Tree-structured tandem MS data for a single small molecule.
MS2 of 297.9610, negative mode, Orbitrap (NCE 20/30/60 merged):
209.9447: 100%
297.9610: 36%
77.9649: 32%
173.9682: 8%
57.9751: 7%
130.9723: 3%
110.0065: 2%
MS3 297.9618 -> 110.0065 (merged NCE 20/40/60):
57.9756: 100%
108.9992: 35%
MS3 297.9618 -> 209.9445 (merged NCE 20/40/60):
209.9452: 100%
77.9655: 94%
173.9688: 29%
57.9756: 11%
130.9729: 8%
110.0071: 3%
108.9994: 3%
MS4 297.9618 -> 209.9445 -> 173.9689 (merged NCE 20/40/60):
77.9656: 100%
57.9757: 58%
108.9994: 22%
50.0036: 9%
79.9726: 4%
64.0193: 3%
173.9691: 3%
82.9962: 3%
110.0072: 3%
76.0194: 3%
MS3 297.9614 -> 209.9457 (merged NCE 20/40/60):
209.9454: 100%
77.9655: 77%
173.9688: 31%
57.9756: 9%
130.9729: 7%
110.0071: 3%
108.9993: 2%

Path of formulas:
C8H9ClNO5S2- -(C3H4O3)-> C5H5ClNO2S2- -(ClH)-> C5H4NO2S2-
{"adduct": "[M-H]-", "formula": "C8H10ClNO5S2", "smiles": "Cc1cc(S(=O)(=O)NCC(O)C(=O)O)sc1Cl"}
